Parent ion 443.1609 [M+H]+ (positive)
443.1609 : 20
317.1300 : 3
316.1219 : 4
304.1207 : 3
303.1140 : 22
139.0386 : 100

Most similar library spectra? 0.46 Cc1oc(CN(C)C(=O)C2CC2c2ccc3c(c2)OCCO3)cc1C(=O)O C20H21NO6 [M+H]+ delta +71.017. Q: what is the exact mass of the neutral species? 442.1540. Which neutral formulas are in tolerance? C11H30Cl2FN8O3P (-0.8 ppm), C23H23FN2O6 (-0.9 ppm), C15H26F3N6O2PS (+1.9 ppm); 118 CHNOPSFCl formulas within 5 ppm. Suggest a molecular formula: C23H23FN2O6. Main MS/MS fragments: 316.1219 C17H17FN2O3+; 303.1140 C16H16FN2O3+; 139.0386 C7H7O3+. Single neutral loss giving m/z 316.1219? C6H7O3. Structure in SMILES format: c1oc(CN2CCN(c3ccccc3F)CC2)cc(=O)c1OCc1ccc(C(=O)OC)o1. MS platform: Orbitrap ID-X. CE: NCE 20.
